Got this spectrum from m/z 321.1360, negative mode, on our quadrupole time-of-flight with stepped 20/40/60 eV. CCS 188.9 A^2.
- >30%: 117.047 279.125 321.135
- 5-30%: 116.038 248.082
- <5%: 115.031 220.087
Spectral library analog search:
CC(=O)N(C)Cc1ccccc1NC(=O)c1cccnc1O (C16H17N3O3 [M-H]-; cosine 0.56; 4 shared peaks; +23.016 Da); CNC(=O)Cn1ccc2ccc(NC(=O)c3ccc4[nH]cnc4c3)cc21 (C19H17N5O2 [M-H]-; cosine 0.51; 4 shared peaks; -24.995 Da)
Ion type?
[M-H]-
Formula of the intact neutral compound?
C18H18N4O2
Canonical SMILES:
CC(=O)N(C)Cc1ccccc1NC(=O)c1ccc2[nH]cnc2c1
